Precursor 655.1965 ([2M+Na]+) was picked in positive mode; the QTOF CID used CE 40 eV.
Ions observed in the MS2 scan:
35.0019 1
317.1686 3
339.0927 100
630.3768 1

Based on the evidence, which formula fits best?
C14H15F3N2O3
Precursor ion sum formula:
C28H30F6N4NaO6+
double_bond_equivalents:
7
